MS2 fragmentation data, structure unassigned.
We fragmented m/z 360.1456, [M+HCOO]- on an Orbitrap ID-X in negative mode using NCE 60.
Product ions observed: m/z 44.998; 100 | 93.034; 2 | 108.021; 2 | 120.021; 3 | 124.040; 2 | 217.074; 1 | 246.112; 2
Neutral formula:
C18H21NO4
Proposed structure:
CCOc1ccc(C(=O)NCC(O)(c2ccco2)C2CC2)cc1
